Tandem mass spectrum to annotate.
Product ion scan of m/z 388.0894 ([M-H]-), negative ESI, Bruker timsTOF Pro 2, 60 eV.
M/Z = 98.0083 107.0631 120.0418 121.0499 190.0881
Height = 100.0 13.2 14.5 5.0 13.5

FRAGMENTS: 190.0881 C11H12NO2-, 98.0083 C4H4NS-
FORMULA: C19H20ClN3O2S
GROUPS: amide; lactam; benzene ring; thiazole; aryl chloride
SMILES: Cc1csc(C(NC(=O)c2cc(N3CCCC3=O)ccc2Cl)C2CC2)n1
